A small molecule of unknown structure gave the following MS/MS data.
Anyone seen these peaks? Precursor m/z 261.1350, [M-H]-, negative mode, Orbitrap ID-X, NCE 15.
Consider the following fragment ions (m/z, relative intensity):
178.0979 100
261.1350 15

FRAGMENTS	178.0979 C9H12N3O-
FORMULA	C13H18N4O2
RDBE	7
SMILES	N(C(=O)Nc1ccc(N(CC)C(C)=O)nc1)C1CC1
